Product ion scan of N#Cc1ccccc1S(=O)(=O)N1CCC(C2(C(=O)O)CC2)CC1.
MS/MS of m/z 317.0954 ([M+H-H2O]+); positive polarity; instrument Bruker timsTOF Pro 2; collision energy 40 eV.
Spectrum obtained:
79.054  83 C6H7+
80.049  139 C5H6N+
81.070  30 C6H9+
82.065  31 C5H8N+
91.054  32 C7H7+
94.065  149 C6H8N+
95.073  134 C6H9N+
102.034  55 C7H4N+
106.065  43 C7H8N+
108.081  348 C7H10N+
122.060  27 C7H8NO+
122.097  396 C8H12N+
134.096  44 C9H12N+
136.076  68 C8H10NO+
148.075  29 C9H10NO+
150.092  999 C9H12NO+
Collision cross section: 164.4
